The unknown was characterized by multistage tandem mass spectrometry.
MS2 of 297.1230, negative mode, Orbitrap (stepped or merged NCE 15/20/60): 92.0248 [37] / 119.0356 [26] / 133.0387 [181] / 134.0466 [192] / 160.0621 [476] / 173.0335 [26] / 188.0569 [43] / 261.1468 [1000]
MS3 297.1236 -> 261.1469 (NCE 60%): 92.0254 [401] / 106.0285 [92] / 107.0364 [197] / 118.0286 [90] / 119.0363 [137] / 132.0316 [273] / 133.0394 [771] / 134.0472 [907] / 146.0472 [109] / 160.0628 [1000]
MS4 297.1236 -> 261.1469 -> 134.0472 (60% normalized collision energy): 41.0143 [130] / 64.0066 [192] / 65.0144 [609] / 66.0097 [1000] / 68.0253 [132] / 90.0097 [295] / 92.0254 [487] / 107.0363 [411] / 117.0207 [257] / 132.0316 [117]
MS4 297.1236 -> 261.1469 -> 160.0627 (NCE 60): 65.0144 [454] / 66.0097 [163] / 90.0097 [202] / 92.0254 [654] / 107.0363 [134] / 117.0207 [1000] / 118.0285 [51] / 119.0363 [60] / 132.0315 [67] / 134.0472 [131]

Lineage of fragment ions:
C12H18ClN6O- -(ClH)-> C12H17N6O- -(C7H13NO)-> C5H4N5-
C12H18ClN6O- -(ClH)-> C12H17N6O- -(C5H11NO)-> C7H6N5-
1. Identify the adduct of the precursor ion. [M+Cl]-
2. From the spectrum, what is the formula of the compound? C12H18N6O
3. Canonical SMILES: CC(Nc1ncnc2nc[nH]c12)C(=O)NC(C)(C)C
